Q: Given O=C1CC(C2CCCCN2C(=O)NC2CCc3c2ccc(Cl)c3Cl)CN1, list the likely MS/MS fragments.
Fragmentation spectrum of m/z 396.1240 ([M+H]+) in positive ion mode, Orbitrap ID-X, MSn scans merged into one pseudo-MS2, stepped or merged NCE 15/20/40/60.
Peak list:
56.0495 7 C3H6N+
67.0542 11 C5H7+
84.0807 27 C5H10N+
112.0757 31 C6H10NO+
115.0542 12 C9H7+
150.0230 10 C9H7Cl+
150.0913 28 C9H12NO+
152.1069 18 C9H14NO+
169.1336 61 C9H17N2O+
184.9919 13 C9H7Cl2+
195.1128 100 C10H15N2O2+
212.1395 50 C10H18N3O2+
